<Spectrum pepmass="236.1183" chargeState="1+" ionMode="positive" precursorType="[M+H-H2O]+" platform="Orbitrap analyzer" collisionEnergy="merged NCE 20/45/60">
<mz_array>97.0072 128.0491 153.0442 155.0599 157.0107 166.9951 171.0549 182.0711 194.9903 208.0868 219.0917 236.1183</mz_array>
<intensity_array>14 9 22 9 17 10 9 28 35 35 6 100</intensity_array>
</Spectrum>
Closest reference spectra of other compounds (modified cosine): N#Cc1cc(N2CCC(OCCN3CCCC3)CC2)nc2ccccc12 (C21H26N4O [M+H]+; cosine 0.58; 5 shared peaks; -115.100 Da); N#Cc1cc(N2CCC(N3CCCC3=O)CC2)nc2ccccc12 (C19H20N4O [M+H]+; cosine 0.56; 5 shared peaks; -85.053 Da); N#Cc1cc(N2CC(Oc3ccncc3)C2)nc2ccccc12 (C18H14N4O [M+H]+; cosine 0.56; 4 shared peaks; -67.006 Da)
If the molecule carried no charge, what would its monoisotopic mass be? 253.1215
Candidate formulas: C15H15N3O (+0.3 ppm), C7H17ClFN7 (-0.8 ppm), C7H19N5O3S (+2.9 ppm), C12H16FN3O2 (-4.2 ppm)
Candidate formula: C15H15N3O
Write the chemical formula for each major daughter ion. 219.0917 C15H11N2+, 208.0868 C13H10N3+, 182.0711 C11H8N3+, 155.0599 C10H7N2+, 153.0442 C10H5N2+, 128.0491 C9H6N+
Substructure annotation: alcohol; nitrile; benzene ring; pyridine; piperidine
Enter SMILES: N#Cc1cc2ccccc2nc1N1CCC(O)CC1
